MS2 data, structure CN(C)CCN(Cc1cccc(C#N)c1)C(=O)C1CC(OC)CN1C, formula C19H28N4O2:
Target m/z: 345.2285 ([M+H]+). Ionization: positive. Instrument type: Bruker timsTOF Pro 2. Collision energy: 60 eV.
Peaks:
67.042 7
80.050 2
82.065 100
114.092 13
116.050 3
CCS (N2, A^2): 183.1
